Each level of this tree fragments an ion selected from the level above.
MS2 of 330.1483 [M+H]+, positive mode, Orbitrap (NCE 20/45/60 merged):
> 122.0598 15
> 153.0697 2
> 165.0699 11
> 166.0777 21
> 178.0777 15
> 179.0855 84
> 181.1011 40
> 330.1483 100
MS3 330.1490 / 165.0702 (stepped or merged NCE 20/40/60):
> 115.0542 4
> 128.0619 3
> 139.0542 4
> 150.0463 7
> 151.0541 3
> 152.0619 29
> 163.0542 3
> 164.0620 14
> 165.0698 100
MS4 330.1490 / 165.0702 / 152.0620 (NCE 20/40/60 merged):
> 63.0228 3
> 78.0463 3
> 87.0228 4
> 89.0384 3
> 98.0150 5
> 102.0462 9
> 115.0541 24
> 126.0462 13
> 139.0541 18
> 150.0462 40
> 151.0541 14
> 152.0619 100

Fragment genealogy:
C22H20NO2+, minus C9H11NO2 gives C13H9+, minus CH gives C12H8+
Q: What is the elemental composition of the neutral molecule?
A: C22H19NO2
Q: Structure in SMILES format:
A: COc1ccc(NC(=O)C2(C)c3ccccc3-c3ccccc32)cc1
